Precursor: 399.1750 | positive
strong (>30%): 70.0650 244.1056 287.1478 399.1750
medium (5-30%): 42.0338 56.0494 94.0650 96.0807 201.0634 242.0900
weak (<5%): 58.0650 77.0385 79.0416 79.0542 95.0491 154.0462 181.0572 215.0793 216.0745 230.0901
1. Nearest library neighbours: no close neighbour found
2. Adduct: [M+H]+
3. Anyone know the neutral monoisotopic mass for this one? 398.1678
4. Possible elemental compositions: C17H21F3N6O2 (-0.2 ppm), C11H23FN8O7 (+0.9 ppm), C22H23F5O (+2.1 ppm), C13H31N6O2PS2 (-2.6 ppm), C13H23N10O3P (-3.8 ppm); 59 CHNOPSFCl formulas within 5 ppm
5. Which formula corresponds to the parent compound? C17H21F3N6O2
6. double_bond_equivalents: 9
7. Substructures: amide; secondary amine; tertiary amine; piperidine; imidazole; trifluoromethyl
8. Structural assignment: O=C(CN1CCC(c2nc(C(F)(F)F)n3c2CNCC3)CC1)Nc1ccon1
9. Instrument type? Orbitrap ID-X, MSn scans merged into one pseudo-MS2
10. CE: NCE 20/40/45/60 merged
